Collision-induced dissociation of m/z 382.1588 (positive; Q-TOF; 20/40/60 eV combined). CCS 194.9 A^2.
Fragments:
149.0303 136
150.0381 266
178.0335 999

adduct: [M+H]+
formula: C21H23N3O2S
fragments: 178.0335 C9H8NOS+; 150.0381 C8H8NS+; 149.0303 C8H7NS+
rdbe: 12
smiles: Cn1c(=O)sc2cc(CN3CCN(C(=O)Cc4ccccc4)CC3)ccc21
